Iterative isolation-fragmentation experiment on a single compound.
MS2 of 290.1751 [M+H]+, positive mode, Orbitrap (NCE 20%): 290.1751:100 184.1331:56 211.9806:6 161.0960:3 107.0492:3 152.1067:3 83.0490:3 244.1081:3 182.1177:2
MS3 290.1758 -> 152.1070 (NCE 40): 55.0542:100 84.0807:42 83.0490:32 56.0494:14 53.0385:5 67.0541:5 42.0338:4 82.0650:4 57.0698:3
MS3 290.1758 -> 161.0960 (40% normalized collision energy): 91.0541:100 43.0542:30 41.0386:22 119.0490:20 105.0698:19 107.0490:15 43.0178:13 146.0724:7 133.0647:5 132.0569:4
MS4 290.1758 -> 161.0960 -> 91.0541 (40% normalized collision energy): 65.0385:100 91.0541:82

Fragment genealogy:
C17H24NO3+ -(C8H10O2)-> C9H14NO+
C17H24NO3+ -(C6H11NO2)-> C11H13O+ -(C4H6O)-> C7H7+
FORMULA: C17H23NO3
SMILES: COC(=O)C1(CN2Cc3ccccc3OC(C)(C)C2)CC1
